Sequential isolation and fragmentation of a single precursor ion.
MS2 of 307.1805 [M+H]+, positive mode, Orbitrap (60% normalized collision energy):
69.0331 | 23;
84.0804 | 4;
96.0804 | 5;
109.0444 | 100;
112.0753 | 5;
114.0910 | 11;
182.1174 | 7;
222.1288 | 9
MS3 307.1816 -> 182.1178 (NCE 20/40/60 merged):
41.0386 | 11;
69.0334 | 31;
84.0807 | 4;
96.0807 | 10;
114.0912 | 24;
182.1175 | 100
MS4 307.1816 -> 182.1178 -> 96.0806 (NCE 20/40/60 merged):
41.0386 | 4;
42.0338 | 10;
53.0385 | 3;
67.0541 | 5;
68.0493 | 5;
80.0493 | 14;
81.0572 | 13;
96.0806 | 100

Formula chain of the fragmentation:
C17H24FN2O2+ -(C7H8FN)-> C10H16NO2+ -(C4H6O2)-> C6H10N+
Question: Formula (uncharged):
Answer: C17H23FN2O2
Question: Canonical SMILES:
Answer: O=C(NC1CN(Cc2cccc(F)c2)CCC1CO)C1CC1
